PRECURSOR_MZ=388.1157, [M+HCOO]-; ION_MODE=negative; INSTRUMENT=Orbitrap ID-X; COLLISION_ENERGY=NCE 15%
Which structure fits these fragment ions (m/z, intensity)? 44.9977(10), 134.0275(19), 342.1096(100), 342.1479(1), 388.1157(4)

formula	C12H20F3N3O3S
smiles	O=C(NCC1CCN(CC(F)(F)F)C1)N1CCS(=O)(=O)CC1
